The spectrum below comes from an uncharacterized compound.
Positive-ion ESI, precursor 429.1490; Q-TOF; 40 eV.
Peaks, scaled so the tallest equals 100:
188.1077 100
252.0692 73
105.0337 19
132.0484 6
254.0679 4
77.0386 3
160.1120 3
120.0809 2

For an [M+H]+ ion, the uncharged species has mass 429.1490 - 1.0073 = 428.1417 Da.
Of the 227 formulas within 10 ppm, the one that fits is C22H24N2O5S (+2.6 ppm, RDBE 12).
Given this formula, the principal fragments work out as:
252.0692 C12H14NO3S+, loss of C10H11NO2
132.0484 C5H10NOS+, loss of C17H15NO4
105.0337 C7H5O+, loss of C15H20N2O4S; benzoyl
Give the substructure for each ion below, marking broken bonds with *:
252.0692 *C(=O)c1ccc(S(=O)(=O)N2CCCCC2)cc1
105.0337 *C(=O)c1ccc(*)cc1
With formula C22H24N2O5S, the structure that explains the spectrum is O=C(OCC(=O)N1CCc2ccccc21)c1ccc(S(=O)(=O)N2CCCCC2)cc1.
